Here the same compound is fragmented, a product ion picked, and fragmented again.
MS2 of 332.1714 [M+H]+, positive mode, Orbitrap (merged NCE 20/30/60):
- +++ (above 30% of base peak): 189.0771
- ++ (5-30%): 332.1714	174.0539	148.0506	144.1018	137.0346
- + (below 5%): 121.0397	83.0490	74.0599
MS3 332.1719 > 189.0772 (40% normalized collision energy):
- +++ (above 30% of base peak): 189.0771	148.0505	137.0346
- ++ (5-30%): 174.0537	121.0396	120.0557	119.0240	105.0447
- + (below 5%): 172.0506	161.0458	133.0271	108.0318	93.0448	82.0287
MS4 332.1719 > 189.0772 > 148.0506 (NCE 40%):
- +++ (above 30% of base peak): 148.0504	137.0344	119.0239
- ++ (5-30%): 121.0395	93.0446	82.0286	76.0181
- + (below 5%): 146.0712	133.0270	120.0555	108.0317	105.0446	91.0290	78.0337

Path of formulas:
C16H22N5O3+ -(C7H13NO2)-> C9H9N4O+ -(C2H3N)-> C7H6N3O+
Q: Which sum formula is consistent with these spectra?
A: C16H21N5O3
Q: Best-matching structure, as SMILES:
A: Cc1nn(C)c2ncc(NC(=O)N3CCOC4(CCOC4)C3)cc12
